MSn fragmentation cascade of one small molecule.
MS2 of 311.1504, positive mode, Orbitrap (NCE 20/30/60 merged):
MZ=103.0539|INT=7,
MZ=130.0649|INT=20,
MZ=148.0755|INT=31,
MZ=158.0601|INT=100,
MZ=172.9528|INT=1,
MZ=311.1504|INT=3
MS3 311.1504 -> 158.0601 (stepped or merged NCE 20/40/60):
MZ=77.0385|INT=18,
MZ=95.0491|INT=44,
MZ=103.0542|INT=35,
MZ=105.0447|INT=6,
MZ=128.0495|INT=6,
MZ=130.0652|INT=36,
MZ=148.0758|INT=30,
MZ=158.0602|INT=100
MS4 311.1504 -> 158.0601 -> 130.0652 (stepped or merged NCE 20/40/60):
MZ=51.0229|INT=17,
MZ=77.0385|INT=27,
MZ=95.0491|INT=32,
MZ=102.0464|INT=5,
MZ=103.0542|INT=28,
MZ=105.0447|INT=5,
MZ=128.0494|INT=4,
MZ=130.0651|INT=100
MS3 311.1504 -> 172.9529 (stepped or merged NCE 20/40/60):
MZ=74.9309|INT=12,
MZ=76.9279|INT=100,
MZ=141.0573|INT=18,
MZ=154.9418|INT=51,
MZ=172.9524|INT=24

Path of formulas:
C17H19N4O2+ -(C7H11N3O)-> C10H8NO+ -(CO)-> C9H8N+
1. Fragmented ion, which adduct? [M+H]+
2. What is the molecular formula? C17H18N4O2
3. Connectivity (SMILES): Cn1ccc2c(C(=O)N3CCC(c4ncon4)CC3)cccc21
